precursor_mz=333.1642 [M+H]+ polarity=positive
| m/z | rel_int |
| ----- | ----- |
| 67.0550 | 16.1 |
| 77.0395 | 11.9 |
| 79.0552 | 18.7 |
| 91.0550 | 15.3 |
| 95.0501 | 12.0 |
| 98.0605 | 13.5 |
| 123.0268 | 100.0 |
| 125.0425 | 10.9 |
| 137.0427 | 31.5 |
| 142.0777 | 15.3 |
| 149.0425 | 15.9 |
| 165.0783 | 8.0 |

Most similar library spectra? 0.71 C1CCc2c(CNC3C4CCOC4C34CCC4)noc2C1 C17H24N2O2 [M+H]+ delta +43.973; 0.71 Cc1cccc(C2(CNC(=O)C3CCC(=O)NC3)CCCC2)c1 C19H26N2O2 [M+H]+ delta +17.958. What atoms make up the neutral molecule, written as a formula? C18H24N2O2S. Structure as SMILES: Cc1ccc(SC2(C(=O)NC3CCC(=O)NC3)CCCC2)cc1. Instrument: Bruker timsTOF Pro 2. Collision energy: 60 eV. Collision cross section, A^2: 175.0.
